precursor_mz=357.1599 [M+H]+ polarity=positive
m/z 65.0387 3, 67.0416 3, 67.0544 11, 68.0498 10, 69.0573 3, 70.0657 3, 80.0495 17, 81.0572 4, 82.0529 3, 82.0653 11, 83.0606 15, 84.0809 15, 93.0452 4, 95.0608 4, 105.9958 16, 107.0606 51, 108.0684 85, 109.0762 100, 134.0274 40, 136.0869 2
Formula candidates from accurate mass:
C15H24N4O4S (+2.2 ppm), C22H25ClO2 (-4.7 ppm), C17H25ClN2O4 (+6.6 ppm), C11H17F5N8 (+8.4 ppm), C12H26ClFN6OS (-9.9 ppm); 69 CHNOPSFCl formulas within 10 ppm
Q: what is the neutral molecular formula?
C15H24N4O4S
Assign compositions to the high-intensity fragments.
109.0762 C6H9N2+, 108.0684 C6H8N2+, 107.0606 C6H7N2+
What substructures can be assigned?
sulfone, methoxy, urea, pyrazole
Structure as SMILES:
Cn1cc(C2CS(=O)(=O)CCN2C(=O)NCC2(OC)CCC2)cn1
Compound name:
N-[(1-methoxycyclobutyl)methyl]-3-(1-methyl-1H-pyrazol-4-yl)-1,1-dioxo-1lambda6-thiomorpholine-4-carboxamide
Instrument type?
Bruker timsTOF Pro 2
Which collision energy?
60 eV
Collision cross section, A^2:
183.3
